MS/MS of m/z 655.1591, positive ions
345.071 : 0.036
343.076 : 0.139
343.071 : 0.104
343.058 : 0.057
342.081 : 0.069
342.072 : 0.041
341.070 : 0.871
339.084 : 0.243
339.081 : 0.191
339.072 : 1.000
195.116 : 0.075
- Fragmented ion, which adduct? [2M+Na]+
- Which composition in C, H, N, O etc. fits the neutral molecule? C13H18Cl2N4O
- Instrument: Bruker timsTOF Pro 2
- Energy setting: 20/40/60 eV combined
- Collision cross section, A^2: 250.7
